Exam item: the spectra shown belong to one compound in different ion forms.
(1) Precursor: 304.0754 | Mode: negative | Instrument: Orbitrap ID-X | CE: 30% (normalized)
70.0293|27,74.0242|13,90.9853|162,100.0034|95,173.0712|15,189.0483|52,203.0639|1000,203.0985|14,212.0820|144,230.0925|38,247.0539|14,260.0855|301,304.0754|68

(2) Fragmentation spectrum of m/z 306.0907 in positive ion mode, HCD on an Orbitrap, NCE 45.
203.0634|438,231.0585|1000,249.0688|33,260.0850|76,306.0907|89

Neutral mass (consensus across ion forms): 305.0827 from 304.0754 as [M-H]-; 305.0834 from 306.0907 as [M+H]+
What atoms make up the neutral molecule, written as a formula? C14H15N3O3S. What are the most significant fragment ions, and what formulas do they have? from the [M+H]+ precursor, 260.0850 C13H14N3OS+; 249.0688 C12H13N2O2S+; 231.0585 C12H11N2OS+; 203.0634 C11H11N2S+. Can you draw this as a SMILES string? Nc1c(C(=O)NCC(=O)O)sc2nc3c(cc12)CCCC3.
